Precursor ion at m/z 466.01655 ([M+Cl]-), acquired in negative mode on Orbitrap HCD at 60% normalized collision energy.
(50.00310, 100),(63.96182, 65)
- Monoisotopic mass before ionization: 431.0473
- Determine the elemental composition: C17H19Cl2N3O4S
- In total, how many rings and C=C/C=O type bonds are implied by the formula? 9
- In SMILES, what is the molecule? O=c1c(Cl)c(Cl)cnn1-c1ccc(S(=O)(=O)NC2CCC(CO)CC2)cc1
